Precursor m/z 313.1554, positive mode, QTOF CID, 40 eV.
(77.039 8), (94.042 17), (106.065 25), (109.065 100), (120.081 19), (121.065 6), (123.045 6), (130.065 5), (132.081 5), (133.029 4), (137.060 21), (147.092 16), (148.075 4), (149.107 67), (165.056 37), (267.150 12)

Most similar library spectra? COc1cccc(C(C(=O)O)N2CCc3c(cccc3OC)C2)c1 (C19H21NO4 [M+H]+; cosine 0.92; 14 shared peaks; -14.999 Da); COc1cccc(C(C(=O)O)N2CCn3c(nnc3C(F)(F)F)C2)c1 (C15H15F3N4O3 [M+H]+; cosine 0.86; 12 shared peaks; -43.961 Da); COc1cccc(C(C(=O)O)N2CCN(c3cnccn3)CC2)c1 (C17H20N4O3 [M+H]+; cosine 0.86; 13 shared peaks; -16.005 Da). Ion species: [M+H]+. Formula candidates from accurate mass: C18H20N2O3 (+2.3 ppm), C12H21N6O2P (+5.6 ppm), C11H25N2O6P (+9.9 ppm); 36 CHNOPSFCl formulas within 10 ppm. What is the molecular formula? C18H20N2O3. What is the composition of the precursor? C18H21N2O3+. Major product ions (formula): 165.056 C9H9O3+, 149.107 C9H13N2+, 137.060 C8H9O2+, 109.065 C7H9O+, 106.065 C7H8N+. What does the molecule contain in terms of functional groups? carboxylic acid; methoxy; tertiary amine; benzene ring; pyridine; pyrrolidine. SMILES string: COc1cccc(C(C(=O)O)N2CCC(c3cccnc3)C2)c1.
